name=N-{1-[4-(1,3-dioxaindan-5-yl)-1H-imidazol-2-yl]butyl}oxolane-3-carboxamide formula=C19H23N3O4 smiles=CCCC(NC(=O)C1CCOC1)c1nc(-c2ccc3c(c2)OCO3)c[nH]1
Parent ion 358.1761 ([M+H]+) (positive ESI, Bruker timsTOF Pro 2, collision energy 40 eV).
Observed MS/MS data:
STRONG (>30%) | 243.1136	201.0666
MEDIUM (5-30%) | 189.0665	132.0448
WEAK (<5%) | 228.0895	213.1028	185.1080
CCS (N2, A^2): 191.2
